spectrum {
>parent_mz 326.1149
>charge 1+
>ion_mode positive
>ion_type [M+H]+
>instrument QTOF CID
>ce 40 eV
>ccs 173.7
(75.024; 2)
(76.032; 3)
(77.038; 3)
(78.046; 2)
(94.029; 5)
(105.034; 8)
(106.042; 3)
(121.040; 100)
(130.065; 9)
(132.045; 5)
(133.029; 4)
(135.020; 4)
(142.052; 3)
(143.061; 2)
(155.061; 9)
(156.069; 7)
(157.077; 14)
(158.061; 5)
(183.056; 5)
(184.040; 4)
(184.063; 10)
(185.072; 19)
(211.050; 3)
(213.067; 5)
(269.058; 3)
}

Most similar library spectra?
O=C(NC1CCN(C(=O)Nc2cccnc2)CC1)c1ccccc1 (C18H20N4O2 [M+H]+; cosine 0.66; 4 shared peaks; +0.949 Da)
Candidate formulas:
C15H20NO5P (-0.9 ppm), C12H18F3N3O2S (+1.4 ppm), C10H21ClN5O3P (+1.8 ppm), C17H15N3O4 (+4.2 ppm), C22H15NO2 (-8.2 ppm); 56 CHNOPSFCl formulas within 10 ppm
Based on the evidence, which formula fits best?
C17H15N3O4
Loss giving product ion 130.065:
C8H8N2O4
Write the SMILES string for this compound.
O=C(NC1CC1)c1cccc(OCc2nc(-c3ccoc3)no2)c1
